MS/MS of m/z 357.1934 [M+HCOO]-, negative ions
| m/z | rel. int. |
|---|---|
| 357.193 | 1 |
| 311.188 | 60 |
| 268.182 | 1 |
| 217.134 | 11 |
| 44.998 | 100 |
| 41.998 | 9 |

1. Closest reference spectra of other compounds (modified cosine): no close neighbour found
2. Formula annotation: C18H24N4O
3. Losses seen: CH2O2 (formic acid from the adduct) to 311.188
4. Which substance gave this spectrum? 3-[(3-methyl-1H-pyrazol-4-yl)methyl]-1-(4-phenylcyclohexyl)urea
5. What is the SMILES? Cc1[nH]ncc1CNC(=O)NC1CCC(c2ccccc2)CC1
6. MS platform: Orbitrap ID-X
7. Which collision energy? merged NCE 15/20/60
